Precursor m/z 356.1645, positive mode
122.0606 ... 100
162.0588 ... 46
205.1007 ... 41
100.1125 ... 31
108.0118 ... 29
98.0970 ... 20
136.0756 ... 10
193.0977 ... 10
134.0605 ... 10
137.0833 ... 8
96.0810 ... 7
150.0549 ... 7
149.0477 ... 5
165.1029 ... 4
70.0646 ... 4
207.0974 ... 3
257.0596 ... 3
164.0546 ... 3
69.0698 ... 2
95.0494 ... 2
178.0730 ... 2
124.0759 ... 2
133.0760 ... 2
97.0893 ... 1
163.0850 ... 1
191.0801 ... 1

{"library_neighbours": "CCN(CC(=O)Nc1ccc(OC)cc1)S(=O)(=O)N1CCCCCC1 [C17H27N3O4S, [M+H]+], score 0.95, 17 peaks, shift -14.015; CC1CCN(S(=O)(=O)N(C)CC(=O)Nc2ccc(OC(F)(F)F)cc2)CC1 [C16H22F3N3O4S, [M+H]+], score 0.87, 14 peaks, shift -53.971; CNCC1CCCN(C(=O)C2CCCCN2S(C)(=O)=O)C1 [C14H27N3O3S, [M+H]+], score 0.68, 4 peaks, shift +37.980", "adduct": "[M+H]+", "formula": "C16H25N3O4S", "fragments": "205.1007 C8H17N2O2S+, 162.0588 C6H12NO2S+, 122.0606 C7H8NO+, 108.0118 C2H6NO2S+, 100.1125 C6H14N+", "smiles": "COc1ccc(NC(=O)CN(C)S(=O)(=O)N2CCCCCC2)cc1", "instrument": "Bruker timsTOF Pro 2", "collision_energy": "40 eV", "ccs": "183.0"}
